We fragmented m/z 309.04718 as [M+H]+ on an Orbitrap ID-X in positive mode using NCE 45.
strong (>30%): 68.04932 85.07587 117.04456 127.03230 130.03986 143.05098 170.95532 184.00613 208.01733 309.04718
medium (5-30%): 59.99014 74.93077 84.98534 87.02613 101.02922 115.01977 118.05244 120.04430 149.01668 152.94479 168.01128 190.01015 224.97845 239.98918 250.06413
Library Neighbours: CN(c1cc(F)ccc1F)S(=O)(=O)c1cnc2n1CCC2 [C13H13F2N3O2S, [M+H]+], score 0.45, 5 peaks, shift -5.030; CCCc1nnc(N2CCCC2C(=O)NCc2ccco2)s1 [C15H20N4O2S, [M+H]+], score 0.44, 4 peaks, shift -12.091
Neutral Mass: 308.0402
Formula: C12H12N4O2S2
Precursor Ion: C12H13N4O2S2+
Fragments: 168.01128 C7H6NO2S+; 143.05098 C5H9N3S+; 127.03230 C5H7N2S+; 118.05244 C7H6N2+; 117.04456 C7H5N2+; 115.01977 C3H5N3S+; 84.98534 C2HN2S+
Groups: sulfonamide; benzene ring
Smiles: CCCc1nnc(NC2=NS(=O)(=O)c3ccccc32)s1
